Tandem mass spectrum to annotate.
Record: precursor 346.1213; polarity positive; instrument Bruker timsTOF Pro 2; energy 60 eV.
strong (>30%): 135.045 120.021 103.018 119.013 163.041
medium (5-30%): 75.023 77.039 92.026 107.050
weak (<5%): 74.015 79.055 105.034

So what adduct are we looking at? [M+H]+. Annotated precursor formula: C19H21ClNO3+. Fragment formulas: 163.041 C9H7O3+; 135.045 C8H7O2+; 119.013 C7H3O2+; 107.050 C7H7O+; 103.018 C7H3O+; 77.039 C6H5+; 75.023 C6H3+; 74.015 C6H2+. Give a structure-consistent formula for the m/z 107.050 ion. C7H7O+. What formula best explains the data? C19H20ClNO3. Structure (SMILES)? CCc1ccc(Cl)c(CC)c1NC(=O)c1cccc(C(=O)OC)c1. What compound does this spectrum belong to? methyl 3-[(3-chloro-2,6-diethylphenyl)carbamoyl]benzoate.
